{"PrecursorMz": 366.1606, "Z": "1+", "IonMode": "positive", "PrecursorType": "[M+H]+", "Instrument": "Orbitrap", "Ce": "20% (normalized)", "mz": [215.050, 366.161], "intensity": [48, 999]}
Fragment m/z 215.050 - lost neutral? C8H13N3
Which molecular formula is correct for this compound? C21H20FN3O2
What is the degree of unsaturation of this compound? 13
Structural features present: amide, benzene ring, imidazole, aryl fluoride
Elucidated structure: Cc1nccn1CC1CN(C(=O)c2cccc(Oc3ccc(F)cc3)c2)C1
